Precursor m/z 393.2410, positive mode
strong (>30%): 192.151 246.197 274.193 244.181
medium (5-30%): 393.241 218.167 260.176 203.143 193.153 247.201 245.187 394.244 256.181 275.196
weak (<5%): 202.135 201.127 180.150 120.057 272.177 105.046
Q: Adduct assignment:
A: [M+H]+
Q: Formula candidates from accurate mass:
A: C18H33F5O3 (-3.2 ppm), C22H28N6O (+3.2 ppm), C26H32O3 (-3.6 ppm), C18H33FN2O6 (+3.7 ppm); 49 CHNOPSFCl formulas within 10 ppm
Q: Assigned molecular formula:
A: C22H28N6O
Q: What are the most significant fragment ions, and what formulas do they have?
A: 246.197 C15H24N3+; 244.181 C15H22N3+; 218.167 C13H20N3+; 202.135 C12H16N3+; 192.151 C11H18N3+
Q: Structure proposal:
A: Cc1nc(N2CCC(c3nc(-c4ccccn4)no3)CC2)nc(C)c1CC(C)C
Q: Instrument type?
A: Bruker timsTOF Pro 2
Q: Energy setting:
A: 40 eV
